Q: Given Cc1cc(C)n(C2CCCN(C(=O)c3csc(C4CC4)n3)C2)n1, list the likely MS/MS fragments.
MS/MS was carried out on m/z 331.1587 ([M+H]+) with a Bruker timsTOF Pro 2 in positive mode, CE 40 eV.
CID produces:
strong (>30%): 152.0171
medium (5-30%): 235.0905 124.0220
weak (<5%): 181.0436 97.0108
CCS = 178.9
